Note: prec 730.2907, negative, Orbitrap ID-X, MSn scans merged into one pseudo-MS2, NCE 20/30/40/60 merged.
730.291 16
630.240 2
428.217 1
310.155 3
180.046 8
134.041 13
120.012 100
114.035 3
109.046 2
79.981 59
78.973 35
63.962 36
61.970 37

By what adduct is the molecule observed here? [M-H]-
Determine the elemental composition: C35H46FN5O9S
Peak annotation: 180.046 C9H7FNO2-, 134.041 C8H5FN-, 120.012 C3H6NO2S-, 79.981 H2NO2S-, 78.973 HNO2S-, 63.962 O2S-, 61.970 NOS-
What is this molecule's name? Danoprevir
Annotation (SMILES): CC(C)(C)OC(=O)NC1CCCCCC=CC2CC2(C(=O)NS(=O)(=O)C2CC2)NC(=O)C2CC(OC(=O)N3Cc4cccc(F)c4C3)CN2C1=O
